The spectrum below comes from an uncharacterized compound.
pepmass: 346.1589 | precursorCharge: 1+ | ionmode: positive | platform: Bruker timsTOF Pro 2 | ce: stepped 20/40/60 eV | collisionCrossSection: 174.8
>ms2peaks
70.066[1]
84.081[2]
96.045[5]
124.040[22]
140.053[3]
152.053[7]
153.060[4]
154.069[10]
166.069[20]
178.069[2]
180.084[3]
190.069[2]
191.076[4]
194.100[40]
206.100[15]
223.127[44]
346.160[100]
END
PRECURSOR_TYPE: [M+H]+. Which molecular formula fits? C18H23N3O2S. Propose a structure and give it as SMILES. Cc1cc(CC(=O)N2CCCC(c3nc4c(s3)CCCC4)C2)no1.
